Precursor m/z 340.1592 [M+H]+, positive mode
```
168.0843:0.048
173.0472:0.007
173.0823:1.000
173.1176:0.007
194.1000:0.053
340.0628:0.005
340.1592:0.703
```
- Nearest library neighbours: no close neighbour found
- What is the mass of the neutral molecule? 339.1518
- Formula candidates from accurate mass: C18H21N5S (+0.5 ppm), C17H23ClFN3O (+1.6 ppm), C13H25NO9 (-3.0 ppm), C9H21F4N5O4 (-3.1 ppm); 20 CHNOPSFCl formulas within 5 ppm
- So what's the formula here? C18H21N5S
- Fragmentation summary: 194.1000 C11H16NS+; 173.0823 C9H9N4+; 168.0843 C9H14NS+
- SMILES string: c1nccc2c(NCCN3CCC(c4cccs4)CC3)ncnc12
- Instrument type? Orbitrap ID-X
- Energy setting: NCE 20%
